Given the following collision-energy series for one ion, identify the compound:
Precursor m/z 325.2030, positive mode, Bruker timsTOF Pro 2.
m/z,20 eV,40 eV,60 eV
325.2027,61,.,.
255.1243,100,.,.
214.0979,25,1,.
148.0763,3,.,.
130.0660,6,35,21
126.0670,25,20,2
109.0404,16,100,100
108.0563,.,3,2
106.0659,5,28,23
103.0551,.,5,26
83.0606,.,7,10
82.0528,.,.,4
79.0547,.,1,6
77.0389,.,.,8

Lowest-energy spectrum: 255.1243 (C14H15N4O+) on top. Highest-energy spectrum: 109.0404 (C5H5N2O+) on top.
{"adduct": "[M+H]+", "fragments": "255.1243 C14H15N4O+, 214.0979 C12H12N3O+, 130.0660 C9H8N+, 126.0670 C5H8N3O+, 109.0404 C5H5N2O+, 106.0659 C7H8N+, 103.0551 C8H7+, 83.0606 C4H7N2+", "formula": "C19H24N4O", "smiles": "CCC(CC)n1ncc(C(=O)NC(CC#N)c2ccccc2)c1C", "name": "N-(2-cyano-1-phenylethyl)-5-methyl-1-(pentan-3-yl)-1H-pyrazole-4-carboxamide"}
